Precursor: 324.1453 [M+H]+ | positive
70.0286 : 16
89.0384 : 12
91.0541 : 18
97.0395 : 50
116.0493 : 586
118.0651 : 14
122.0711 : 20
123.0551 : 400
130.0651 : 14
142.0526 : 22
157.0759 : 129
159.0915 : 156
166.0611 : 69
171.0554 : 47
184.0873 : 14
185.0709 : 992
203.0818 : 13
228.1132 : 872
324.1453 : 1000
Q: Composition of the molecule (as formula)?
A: C17H17N5O2
Q: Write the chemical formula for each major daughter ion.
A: 228.1132 C13H14N3O+; 185.0709 C11H9N2O+; 123.0551 C6H7N2O+
Q: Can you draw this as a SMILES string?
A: Cn1nc(-c2ccccc2)cc1C(=O)NCCn1ncccc1=O
Q: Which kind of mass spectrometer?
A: Orbitrap ID-X
Q: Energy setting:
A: stepped or merged NCE 20/30/60
